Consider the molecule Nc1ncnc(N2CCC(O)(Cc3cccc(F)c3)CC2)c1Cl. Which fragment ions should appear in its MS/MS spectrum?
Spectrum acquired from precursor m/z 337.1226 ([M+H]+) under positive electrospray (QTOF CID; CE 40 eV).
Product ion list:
[149.083, 8]; [157.028, 48]; [193.109, 12]; [211.075, 48]; [227.070, 10]; [337.123, 100]
Collision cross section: 180.6
